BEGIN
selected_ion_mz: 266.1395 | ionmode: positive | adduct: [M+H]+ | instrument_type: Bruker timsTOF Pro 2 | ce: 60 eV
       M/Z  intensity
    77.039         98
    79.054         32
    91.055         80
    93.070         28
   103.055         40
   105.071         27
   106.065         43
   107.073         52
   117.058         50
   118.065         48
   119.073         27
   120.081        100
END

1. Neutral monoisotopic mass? 265.1314
2. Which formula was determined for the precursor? C14H20NO4+
3. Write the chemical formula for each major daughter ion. 120.081 C8H10N+, 91.055 C7H7+, 77.039 C6H5+
4. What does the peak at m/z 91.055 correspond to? C7H7+
5. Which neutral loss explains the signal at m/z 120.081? C6H10O4
6. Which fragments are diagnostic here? 77.039 = phenyl
7. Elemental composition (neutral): C14H19NO4
8. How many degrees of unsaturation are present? 6
9. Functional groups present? carboxylic acid, amide, benzene ring
10. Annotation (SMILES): Cc1cc(C)c(C(=O)O)cc1NC(=O)COC(C)C
